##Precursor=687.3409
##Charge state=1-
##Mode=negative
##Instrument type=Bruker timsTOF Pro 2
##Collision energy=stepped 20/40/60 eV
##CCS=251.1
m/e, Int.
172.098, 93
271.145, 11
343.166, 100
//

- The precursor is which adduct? [2M-H]-
- Composition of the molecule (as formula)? C19H24N2O4
- Fragment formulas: 343.166 C19H23N2O4-; 271.145 C16H19N2O2-; 172.098 C8H14NO3-
- Identify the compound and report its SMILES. Cn1cc(CC(=O)N(CCC(=O)O)CC2CCCO2)c2ccccc21
